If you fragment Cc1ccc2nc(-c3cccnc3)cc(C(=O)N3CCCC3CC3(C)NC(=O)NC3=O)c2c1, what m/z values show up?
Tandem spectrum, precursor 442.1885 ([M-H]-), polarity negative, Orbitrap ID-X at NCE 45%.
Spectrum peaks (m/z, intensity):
41.998 78
111.020 43
112.027 70
113.035 20
219.092 100
442.190 11
